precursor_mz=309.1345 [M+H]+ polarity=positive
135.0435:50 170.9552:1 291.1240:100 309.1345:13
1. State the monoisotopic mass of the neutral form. 308.1273
2. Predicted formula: C17H16N4O2
3. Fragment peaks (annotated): 291.1240 C17H15N4O+; 135.0435 C8H7O2+
4. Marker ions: 135.0435 = methylenedioxybenzyl or methoxybenzoyl
5. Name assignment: N-{2-CYCLOPROPYL-[1,2,4]TRIAZOLO[1,5-A]PYRIDIN-8-YL}-4-METHOXYBENZAMIDE
6. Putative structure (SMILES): COc1ccc(C(=O)Nc2cccn3nc(C4CC4)nc23)cc1
7. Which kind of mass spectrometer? Orbitrap ID-X
8. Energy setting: NCE 30
